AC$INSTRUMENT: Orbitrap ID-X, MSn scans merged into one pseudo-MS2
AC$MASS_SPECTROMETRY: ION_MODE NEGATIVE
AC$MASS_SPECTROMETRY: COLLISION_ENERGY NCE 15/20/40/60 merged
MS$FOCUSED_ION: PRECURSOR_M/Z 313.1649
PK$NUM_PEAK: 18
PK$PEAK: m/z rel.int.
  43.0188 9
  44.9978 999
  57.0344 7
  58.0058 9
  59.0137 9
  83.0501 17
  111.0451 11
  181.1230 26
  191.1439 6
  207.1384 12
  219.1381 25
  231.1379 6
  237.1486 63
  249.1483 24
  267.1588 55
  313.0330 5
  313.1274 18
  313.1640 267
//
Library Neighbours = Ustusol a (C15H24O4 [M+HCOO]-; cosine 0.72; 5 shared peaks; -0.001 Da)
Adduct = [M+HCOO]-
Formula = C15H24O4
Neutral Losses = CH2O2 (formic acid from the adduct) to 267.1588
Rdbe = 4
Groups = alcohol
Smiles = CC1(C)CC2C(C1)C1(C)CC13C(O)OCC3(O)C2O
